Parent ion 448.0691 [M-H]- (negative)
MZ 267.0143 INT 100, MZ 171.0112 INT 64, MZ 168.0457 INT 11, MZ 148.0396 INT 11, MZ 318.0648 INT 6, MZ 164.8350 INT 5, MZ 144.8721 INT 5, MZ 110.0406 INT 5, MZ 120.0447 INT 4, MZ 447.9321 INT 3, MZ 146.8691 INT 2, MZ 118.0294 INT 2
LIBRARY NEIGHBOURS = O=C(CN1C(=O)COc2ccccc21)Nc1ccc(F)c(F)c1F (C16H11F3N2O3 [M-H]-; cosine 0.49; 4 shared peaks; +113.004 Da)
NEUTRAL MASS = 449.0767
FORMULA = C21H20FNO5S2
PRECURSOR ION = C21H19FNO5S2-
SMILES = COc1ccc(S(=O)(=O)C(CNC(=O)COc2ccccc2F)c2cccs2)cc1
INSTRUMENT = Orbitrap ID-X
COLLISION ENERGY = NCE 30%
